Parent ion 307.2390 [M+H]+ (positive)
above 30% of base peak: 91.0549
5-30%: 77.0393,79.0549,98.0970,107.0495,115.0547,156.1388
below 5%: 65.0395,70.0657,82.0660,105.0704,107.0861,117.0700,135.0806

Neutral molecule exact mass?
306.2307
What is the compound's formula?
C18H30N2O2
Anyone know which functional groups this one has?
alcohol, secondary amine, tertiary amine, benzene ring, piperidine
Proposed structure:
C1CC(CNCc2ccccc2OCC)CCN1CC(C)O
MS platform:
Bruker timsTOF Pro 2
CE:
60 eV
